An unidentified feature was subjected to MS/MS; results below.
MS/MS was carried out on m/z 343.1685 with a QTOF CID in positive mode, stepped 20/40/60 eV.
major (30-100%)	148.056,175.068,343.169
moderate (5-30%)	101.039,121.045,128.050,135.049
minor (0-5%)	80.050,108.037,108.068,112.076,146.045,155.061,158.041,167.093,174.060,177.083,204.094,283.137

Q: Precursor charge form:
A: [M+H]+
Q: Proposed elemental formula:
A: C17H19FN6O
Q: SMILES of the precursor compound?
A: COC1CN(Cc2ccnn2-c2ccc(F)cc2)CC1c1c[nH]nn1
